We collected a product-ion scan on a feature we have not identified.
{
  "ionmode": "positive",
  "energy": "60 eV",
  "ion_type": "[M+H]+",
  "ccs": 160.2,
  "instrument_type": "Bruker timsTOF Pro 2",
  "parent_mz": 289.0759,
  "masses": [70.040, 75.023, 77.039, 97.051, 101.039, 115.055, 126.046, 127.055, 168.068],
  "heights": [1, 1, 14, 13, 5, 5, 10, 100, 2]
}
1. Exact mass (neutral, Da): 288.0681
2. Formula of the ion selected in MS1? C13H13N4O2S+
3. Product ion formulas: 127.055 C10H7+; 126.046 C10H6+; 97.051 C3H5N4+; 77.039 C6H5+
4. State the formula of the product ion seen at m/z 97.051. C3H5N4+
5. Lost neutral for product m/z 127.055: C3H6N4O2S
6. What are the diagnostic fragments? 77.039 = phenyl
7. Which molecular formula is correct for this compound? C13H12N4O2S
8. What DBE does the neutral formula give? 10
9. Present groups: aniline nitrogen; sulfonamide; benzene ring
10. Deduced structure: Cn1ncnc1NS(=O)(=O)c1cccc2ccccc12
